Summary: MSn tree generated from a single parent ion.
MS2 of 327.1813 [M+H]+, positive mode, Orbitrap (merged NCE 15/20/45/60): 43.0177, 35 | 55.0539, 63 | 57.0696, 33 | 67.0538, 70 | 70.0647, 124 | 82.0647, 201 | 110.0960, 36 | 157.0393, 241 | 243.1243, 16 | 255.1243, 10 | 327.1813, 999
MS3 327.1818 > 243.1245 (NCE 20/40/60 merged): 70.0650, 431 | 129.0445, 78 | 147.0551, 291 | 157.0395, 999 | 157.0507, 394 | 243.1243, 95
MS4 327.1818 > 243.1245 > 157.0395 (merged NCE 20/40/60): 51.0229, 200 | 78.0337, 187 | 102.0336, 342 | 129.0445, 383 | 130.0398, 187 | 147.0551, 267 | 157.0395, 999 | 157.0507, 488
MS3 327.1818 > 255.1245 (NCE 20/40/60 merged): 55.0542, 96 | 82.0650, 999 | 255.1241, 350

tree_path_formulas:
C18H23N4O2+ -(C5H8O)-> C13H15N4O+ -(C4H10N2)-> C9H5N2O+
C18H23N4O2+ -(C4H8O)-> C14H15N4O+
Question: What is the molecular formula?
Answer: C18H22N4O2
Question: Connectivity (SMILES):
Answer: O=C(NC1CCN(C2CCOCC2)C1)c1ccc2nccnc2c1
